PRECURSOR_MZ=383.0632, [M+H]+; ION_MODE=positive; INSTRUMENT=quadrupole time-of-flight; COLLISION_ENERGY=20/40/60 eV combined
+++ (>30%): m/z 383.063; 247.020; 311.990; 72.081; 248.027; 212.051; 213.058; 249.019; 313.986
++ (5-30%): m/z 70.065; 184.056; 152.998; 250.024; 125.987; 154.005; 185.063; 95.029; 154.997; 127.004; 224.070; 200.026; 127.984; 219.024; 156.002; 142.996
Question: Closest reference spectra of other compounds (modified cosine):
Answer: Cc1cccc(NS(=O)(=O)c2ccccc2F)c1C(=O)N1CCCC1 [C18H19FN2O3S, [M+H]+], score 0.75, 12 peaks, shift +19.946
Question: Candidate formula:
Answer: C17H16ClFN2O3S
Question: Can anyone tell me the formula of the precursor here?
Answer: C17H17ClFN2O3S+
Question: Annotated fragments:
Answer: 311.990 C13H8ClFNO3S+, 154.005 C7H5ClNO+, 142.996 C6H4FOS+, 95.029 C6H4F+, 72.081 C4H10N+, 70.065 C4H8N+
Question: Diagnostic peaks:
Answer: 70.065 = pyrrolinium (proline/pyrrolidine immonium)
Question: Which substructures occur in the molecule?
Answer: amide; aniline nitrogen; sulfonamide; benzene ring; pyrrolidine; aryl fluoride; aryl chloride
Question: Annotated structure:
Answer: O=C(c1ccc(Cl)cc1NS(=O)(=O)c1ccccc1F)N1CCCC1
